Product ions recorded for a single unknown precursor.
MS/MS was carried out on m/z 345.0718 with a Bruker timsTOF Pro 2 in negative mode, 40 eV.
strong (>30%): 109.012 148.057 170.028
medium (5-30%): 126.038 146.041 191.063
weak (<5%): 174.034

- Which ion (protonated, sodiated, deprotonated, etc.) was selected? [M-H]-
- What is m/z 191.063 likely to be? C10H8FN2O-
- What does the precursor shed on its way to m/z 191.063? C7H6O2S
- Give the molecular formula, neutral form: C17H15FN2O3S
- Structure, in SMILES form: O=C(O)CC(NC(=O)Cc1c[nH]c2cc(F)ccc12)c1cccs1
